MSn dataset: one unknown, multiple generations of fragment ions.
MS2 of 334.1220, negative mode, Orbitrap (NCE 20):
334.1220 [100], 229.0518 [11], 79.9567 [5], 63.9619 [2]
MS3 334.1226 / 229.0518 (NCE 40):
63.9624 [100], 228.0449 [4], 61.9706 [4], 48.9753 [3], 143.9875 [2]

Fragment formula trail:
C16H20N3O3S-, minus C8H9 gives C8H11N3O3S-
- The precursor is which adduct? [M-H]-
- Chemical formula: C16H21N3O3S
- Canonical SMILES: Cc1cccc(CS(=O)(=O)Nc2cnn(C3CCOCC3)c2)c1
